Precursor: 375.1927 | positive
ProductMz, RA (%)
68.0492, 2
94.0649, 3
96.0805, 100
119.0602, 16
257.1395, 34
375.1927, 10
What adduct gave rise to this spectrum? [M+H]+
Formula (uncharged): C21H22N6O
Which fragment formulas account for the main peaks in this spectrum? 257.1395 C14H17N4O+; 119.0602 C7H7N2+; 96.0805 C6H10N+
Q: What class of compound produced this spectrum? Benzene and substituted derivatives / N-phenylureas
Any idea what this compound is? Glasdegib
Structure, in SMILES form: CN1CCC(NC(=O)Nc2ccc(C#N)cc2)CC1c1nc2ccccc2[nH]1
Instrument: Orbitrap ID-X
Energy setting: stepped or merged NCE 15/20/30/60
